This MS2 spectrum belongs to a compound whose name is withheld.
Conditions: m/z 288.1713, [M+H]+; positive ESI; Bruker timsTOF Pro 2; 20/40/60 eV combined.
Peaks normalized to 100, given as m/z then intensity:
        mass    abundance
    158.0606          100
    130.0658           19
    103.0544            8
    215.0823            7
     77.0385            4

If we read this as [M+H]+, the neutral should be 288.1713 - 1.0073 = 287.1640 Da.
Got 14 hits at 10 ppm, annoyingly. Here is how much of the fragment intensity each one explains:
C8H23ClFN7O +1.3 ppm, 77%
C7H23FN7O2P +1.9 ppm, 97%
C16H21N3O2 +2.3 ppm, 100%
C11H22ClN7 +5.2 ppm, 80%
C9H18FN9O +7.6 ppm, 81%
C16H21N3O2 was retained as the molecular formula: +2.3 ppm, RDBE 8, best fragment agreement.
Interpretation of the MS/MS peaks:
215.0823 C12H11N2O2+, loss of C4H11N
158.0606 C10H8NO+, loss of C6H14N2O
130.0658 C9H8N+, loss of C7H14N2O2; indolylmethyl (quinolinium)
77.0385 C6H5+, loss of C10H17N3O2; phenyl
Hence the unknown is Cc1[nH]c2ccccc2c1C(=O)NCC(=O)NC(C)(C)C, corresponding to C16H21N3O2.
